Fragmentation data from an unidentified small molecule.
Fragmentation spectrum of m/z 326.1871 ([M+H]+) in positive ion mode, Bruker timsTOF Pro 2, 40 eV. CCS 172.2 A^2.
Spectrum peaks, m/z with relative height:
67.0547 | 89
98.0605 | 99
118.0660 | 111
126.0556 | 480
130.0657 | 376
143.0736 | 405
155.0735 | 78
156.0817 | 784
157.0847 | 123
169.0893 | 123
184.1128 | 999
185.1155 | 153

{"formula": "C19H23N3O2", "smiles": "O=C1CCC(=O)N1CCN1CCCCC1c1cc2ccccc2[nH]1"}
